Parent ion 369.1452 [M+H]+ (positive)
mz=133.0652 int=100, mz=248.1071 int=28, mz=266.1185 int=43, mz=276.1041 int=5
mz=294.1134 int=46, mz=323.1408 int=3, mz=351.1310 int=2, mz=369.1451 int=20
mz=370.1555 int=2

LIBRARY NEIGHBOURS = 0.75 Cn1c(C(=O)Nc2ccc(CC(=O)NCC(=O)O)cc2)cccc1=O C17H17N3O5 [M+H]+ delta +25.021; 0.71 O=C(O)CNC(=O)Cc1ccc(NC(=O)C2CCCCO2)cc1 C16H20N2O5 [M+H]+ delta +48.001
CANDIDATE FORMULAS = C11H22F2N8S2 (+0.6 ppm), C20H20N2O5 (+1.9 ppm), C18H25O6P (-2.6 ppm), C18H19F3N2O3 (+8.5 ppm), C17H22ClFN4O2 (-9.8 ppm); 101 CHNOPSFCl formulas within 10 ppm
FORMULA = C20H20N2O5
FRAGMENTS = 294.1134 C18H16NO3+, 276.1041 C18H14NO2+, 266.1185 C17H16NO2+, 248.1071 C17H14NO+, 133.0652 C9H9O+
SMILES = c1cc(NC(=O)C2OCCc3ccccc32)ccc1CC(=O)NCC(=O)O
INSTRUMENT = Bruker timsTOF Pro 2
COLLISION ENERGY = 20 eV
CCS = 188.9
